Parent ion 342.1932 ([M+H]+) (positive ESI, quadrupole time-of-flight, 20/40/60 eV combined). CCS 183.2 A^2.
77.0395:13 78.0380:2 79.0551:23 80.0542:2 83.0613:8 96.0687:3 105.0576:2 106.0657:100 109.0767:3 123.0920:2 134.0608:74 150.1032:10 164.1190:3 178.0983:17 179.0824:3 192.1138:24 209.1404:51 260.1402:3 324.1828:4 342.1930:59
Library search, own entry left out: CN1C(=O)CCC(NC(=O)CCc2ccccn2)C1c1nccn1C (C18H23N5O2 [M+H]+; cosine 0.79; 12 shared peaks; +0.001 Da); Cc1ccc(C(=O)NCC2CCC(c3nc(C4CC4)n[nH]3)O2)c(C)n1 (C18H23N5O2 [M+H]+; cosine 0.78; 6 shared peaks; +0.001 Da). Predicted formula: C18H23N5O2. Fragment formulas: 209.1404 C10H17N4O+, 192.1138 C10H14N3O+, 178.0983 C9H12N3O+, 134.0608 C8H8NO+, 106.0657 C7H8N+. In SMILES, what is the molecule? CN1C(=O)CCC(NC(=O)c2cc[nH]c2C2CC2)C1c1nccn1C.
